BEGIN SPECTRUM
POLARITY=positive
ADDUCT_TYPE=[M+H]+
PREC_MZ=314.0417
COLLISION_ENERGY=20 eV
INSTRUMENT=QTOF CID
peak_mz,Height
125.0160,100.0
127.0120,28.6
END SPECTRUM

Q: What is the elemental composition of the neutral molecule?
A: C14H13ClFNO2S
Q: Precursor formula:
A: C14H14ClFNO2S+
Q: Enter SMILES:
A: CN(Cc1ccccc1Cl)S(=O)(=O)c1cccc(F)c1
